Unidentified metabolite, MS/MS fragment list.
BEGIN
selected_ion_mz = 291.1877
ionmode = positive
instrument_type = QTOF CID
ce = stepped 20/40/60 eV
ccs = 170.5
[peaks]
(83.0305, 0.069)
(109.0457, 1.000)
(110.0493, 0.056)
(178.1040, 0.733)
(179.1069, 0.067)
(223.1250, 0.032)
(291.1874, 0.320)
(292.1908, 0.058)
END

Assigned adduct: [M+H]+. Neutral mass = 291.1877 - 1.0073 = 290.1804 Da.
Of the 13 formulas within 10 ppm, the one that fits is C17H23FN2O (+3.4 ppm, RDBE 7).
Given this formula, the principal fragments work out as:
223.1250 C12H16FN2O+, loss of C5H8
178.1040 C11H13FN+, loss of C6H11NO
109.0457 C7H6F+, loss of C10H18N2O; fluorobenzyl
Solution: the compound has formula C17H23FN2O and SMILES CC(NC(=O)C1CCCN1Cc1ccc(F)cc1)C1CC1.
